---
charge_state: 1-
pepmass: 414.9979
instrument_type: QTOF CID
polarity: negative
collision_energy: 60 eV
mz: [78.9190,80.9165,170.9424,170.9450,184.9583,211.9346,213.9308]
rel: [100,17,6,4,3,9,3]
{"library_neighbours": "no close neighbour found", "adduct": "[M-H]-", "formula": "C15H17BrN2O5S", "rdbe": "8", "smiles": "COc1ccc(Br)cc1S(=O)(=O)N(C)CC(=O)NCc1ccco1"}
